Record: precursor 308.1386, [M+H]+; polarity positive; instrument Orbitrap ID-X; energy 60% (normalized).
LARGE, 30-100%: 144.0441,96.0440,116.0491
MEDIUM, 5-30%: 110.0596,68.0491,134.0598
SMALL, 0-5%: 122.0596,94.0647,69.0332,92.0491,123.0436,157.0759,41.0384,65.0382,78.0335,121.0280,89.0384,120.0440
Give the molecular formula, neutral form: C18H17N3O2. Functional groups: amide, pyridine, pyrrolidine. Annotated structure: O=C(c1cc2ccccn2c1)N1CCC(Oc2ccncc2)C1.
